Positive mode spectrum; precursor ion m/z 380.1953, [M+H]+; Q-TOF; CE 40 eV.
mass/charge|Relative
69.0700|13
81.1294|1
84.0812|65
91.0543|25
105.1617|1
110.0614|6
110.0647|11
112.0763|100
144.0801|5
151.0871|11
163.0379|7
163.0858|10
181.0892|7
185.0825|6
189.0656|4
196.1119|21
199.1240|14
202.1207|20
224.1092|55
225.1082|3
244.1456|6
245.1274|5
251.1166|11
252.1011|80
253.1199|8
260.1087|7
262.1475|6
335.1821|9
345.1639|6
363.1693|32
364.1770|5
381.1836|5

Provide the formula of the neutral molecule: C22H25N3O3. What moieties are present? amide, benzene ring, piperidine. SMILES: Cc1ccc(C(N)=O)cc1NC(=O)C1CCCN(C(=O)Cc2ccccc2)C1.
